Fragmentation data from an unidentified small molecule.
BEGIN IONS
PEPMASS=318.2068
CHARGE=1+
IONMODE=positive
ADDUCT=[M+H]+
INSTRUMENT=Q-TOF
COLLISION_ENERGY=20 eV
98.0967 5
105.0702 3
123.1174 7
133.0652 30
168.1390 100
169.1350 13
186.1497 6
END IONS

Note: [M+H]+ assumed; M = 318.2068 - 1.0073 = 317.1995 Da.
13 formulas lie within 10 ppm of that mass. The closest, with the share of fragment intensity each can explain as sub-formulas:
C19H27NO3 +1.4 ppm, 92%
C16H28FNO4 -2.2 ppm, 72%
C13H28N5O2P +4.6 ppm, 74%
C12H24FN7O2 +6.2 ppm, 74%
C15H23N7O +9.8 ppm, 89%
Highest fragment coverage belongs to C19H27NO3, which deviates by +1.4 ppm and has RDBE 7.
Fragment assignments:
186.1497 C10H20NO2+, loss of C9H8O
168.1390 C10H18NO+, loss of C9H10O2
133.0652 C9H9O+, loss of C10H19NO2
123.1174 C9H15+, loss of C10H13NO3
105.0702 C8H9+, loss of C11H19NO3
98.0967 C6H12N+, loss of C13H16O3
Fragment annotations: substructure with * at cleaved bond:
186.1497 *NC(=O)C(C)(C)C1CCC(O)CC1
168.1390 *NC(=O)C(C)(C)C1CCC(*)CC1
133.0652 *C1c2ccccc2OC1C
123.1174 *C1CCC(C(*)(C)C)CC1
The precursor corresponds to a C19H27NO3 species with structure C1(O)CCC(C(C)(C)C(=O)NC2c3ccccc3OC2C)CC1.
